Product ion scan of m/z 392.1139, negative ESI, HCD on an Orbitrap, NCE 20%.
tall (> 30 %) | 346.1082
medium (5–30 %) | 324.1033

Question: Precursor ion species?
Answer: [M+HCOO]-
Question: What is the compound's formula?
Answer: C21H17NO4
Question: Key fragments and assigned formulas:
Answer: 346.1082 C21H16NO4-
Question: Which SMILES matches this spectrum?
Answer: COc1cc(OC)cc(C(=O)Nc2ccc3c(c2)oc2ccccc23)c1
Question: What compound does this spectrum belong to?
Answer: N-dibenzofuran-3-yl-3,5-dimethoxybenzamide
